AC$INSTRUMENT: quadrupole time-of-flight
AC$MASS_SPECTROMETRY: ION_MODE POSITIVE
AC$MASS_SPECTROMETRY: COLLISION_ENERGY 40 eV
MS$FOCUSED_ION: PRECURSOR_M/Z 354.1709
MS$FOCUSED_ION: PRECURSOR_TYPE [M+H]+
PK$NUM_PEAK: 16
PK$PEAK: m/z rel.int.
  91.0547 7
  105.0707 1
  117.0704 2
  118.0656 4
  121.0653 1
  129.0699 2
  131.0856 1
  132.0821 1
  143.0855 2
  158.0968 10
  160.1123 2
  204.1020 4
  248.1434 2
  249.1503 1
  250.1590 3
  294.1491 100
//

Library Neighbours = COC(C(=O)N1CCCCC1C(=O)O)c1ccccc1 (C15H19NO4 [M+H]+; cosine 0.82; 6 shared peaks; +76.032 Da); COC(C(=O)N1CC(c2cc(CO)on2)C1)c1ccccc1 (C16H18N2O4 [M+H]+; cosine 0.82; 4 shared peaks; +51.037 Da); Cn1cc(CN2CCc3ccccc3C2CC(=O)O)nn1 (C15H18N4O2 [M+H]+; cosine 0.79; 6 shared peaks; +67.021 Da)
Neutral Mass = 353.1627
Candidate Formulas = C21H23NO4 (+2.6 ppm), C11H22ClF2N9 (-5.2 ppm), C15H24N5O3P (+5.5 ppm), C14H20FN7O3 (+7.0 ppm), C8H23ClF3N9O (-8.5 ppm); 49 CHNOPSFCl formulas within 10 ppm
Formula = C21H23NO4
Smiles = COC(C(=O)N1CCC(C(=O)O)(c2ccccc2)CC1)c1ccccc1
